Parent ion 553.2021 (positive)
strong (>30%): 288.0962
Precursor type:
[2M+Na]+
Neutral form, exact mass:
265.1063
Top-ranked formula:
C12H15N3O4
MS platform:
Bruker timsTOF Pro 2
Which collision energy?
stepped 20/40/60 eV
Collision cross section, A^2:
235.0
